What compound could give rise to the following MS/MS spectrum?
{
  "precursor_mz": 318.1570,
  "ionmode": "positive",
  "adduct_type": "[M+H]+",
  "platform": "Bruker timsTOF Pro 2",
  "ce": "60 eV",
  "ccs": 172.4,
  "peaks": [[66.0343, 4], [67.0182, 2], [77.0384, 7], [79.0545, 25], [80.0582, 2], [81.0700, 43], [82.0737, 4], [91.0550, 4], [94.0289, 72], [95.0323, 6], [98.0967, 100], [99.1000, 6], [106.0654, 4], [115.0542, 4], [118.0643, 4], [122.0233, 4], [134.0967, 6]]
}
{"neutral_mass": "317.1488", "precursor_ion": "C15H20N5O3+", "fragments": "98.0967 C6H12N+; 94.0289 C5H4NO+; 81.0700 C6H9+; 79.0545 C6H7+; 77.0384 C6H5+", "formula": "C15H19N5O3", "groups": "amide; alcohol; pyridine", "smiles": "O=C(NC1CCCCC1n1cc(CO)nn1)c1ncccc1O"}
